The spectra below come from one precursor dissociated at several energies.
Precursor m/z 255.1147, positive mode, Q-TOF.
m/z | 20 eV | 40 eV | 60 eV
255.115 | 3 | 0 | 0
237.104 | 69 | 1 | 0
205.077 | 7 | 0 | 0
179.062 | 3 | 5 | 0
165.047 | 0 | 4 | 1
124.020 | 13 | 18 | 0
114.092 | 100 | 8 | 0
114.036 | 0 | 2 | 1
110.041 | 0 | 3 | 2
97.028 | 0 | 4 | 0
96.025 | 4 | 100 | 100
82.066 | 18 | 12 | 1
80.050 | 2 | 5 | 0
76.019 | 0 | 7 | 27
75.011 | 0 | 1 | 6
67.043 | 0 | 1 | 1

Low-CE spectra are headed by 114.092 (C6H12NO+); high-CE spectra are headed by 96.025 (C5H3FN+).
{"adduct": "[M+H]+", "fragments": "237.104 C12H14FN2O2+, 124.020 C6H3FNO+, 114.092 C6H12NO+, 96.025 C5H3FN+, 82.066 C5H8N+", "formula": "C12H15FN2O3", "smiles": "COC1CC(CO)N(C(=O)c2ccc(F)cn2)C1"}
